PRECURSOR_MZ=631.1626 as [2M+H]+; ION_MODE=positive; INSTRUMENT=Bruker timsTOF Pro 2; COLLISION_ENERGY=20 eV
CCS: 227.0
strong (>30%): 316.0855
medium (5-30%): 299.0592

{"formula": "C16H14ClN3O2"}
